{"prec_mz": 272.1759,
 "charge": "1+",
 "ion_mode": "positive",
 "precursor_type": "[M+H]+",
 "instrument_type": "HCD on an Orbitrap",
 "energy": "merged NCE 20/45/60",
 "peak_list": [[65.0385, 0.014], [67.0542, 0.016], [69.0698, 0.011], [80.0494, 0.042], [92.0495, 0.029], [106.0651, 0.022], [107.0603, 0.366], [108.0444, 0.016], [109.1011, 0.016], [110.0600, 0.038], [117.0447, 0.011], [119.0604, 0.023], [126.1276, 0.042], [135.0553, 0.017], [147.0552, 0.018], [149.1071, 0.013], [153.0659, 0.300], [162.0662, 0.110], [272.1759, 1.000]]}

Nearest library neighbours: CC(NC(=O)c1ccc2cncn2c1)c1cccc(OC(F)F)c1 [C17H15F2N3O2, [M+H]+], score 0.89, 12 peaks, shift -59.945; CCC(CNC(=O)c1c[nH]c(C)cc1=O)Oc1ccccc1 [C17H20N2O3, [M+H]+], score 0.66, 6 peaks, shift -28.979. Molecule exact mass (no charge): 271.1685. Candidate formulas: C8H23ClFN7 (-0.5 ppm), C16H21N3O (+0.6 ppm), C13H22FN3O2 (-3.6 ppm). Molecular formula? C16H21N3O. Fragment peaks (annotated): 162.0662 C8H8N3O+, 126.1276 C8H16N+, 110.0600 C6H8NO+, 80.0494 C5H6N+. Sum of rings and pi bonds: 8. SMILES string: N(C(=O)c1ccc2cncn2c1)C1CCC(C)(C)CC1.
